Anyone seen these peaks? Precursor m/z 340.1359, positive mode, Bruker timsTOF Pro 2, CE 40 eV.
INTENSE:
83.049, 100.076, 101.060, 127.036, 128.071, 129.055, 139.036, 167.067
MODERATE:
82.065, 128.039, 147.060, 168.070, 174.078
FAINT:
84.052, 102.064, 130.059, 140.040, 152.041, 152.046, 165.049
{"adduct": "[M+H]+", "neutral_mass": "339.1282", "precursor_ion": "C17H20F2NO4+", "fragments": "167.067 C10H9F2+, 127.036 C7H5F2+, 101.060 C5H9O2+, 100.076 C5H10NO+, 83.049 C5H7O+", "formula": "C17H19F2NO4", "rdbe": "8", "groups": "carboxylic acid; amide; benzene ring; aryl fluoride", "smiles": "CC1CC(C(=O)NC2(c3ccc(F)cc3F)CCC2)OC1C(=O)O"}
